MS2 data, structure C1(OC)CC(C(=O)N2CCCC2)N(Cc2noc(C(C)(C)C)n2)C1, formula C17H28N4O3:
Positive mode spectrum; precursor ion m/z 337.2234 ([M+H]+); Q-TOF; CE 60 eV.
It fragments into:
80.050 <100>
82.053 <11>
82.066 <14>
84.045 <11>
84.081 <92>
95.061 <73>
105.045 <6>
112.076 <9>
122.072 <80>
132.056 <42>
238.155 <5>
CCS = 183.4
